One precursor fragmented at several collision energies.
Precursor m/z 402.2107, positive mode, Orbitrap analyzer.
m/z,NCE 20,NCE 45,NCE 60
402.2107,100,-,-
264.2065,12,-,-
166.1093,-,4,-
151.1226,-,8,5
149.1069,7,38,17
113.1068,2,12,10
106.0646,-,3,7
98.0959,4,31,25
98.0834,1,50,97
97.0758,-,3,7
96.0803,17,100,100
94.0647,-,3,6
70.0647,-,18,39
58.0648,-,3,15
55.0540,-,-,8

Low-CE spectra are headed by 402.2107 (C18H27F3N5O2+); high-CE spectra are headed by 96.0803 (C6H10N+).
Adduct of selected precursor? [M+H]+. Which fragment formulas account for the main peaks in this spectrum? 264.2065 C15H26N3O+; 149.1069 C9H13N2+; 113.1068 C6H13N2+; 98.0959 C6H12N+; 98.0834 C5H10N2+; 96.0803 C6H10N+; 70.0647 C4H8N+; 58.0648 C3H8N+. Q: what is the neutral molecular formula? C18H26F3N5O2. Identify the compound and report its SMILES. CN1CCN(CC#CCOC2CCN(Cc3nnc(C(F)(F)F)o3)CC2)CC1.
